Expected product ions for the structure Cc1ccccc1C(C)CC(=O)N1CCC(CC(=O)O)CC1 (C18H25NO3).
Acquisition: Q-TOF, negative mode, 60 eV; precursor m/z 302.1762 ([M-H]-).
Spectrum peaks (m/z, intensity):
176.120; 0.024 | 176.108; 0.035 <C11H14NO-> | 159.082; 0.100 <C11H11O-> | 157.067; 0.132 <C11H9O-> | 143.050; 1.000 <C10H7O-> | 142.089; 0.053 <C7H12NO2-> | 140.107; 0.041 <C8H14NO-> | 94.066; 0.026 <C6H8N-> | 83.050; 0.040 <C5H7O->
